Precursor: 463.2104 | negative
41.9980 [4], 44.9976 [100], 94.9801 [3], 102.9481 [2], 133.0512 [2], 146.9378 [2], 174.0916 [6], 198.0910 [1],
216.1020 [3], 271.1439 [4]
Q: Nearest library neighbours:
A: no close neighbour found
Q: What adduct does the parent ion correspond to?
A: [M+HCOO]-
Q: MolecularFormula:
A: C23H26N6O2
Q: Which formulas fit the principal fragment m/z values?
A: 271.1439 C16H19N2O2-; 216.1020 C13H14NO2-; 174.0916 C11H12NO-; 41.9980 CNO-
Q: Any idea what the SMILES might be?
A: Cc1ccc(C(=O)NC2CCN(c3nnc4ccccn34)CC2)cc1N1CCCC1=O
Q: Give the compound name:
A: 4-METHYL-3-(2-OXOPYRROLIDIN-1-YL)-N-(1-{[1,2,4]TRIAZOLO[4,3-A]PYRIDIN-3-YL}PIPERIDIN-4-YL)BENZAMIDE
Q: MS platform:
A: Orbitrap ID-X
Q: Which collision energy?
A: NCE 60
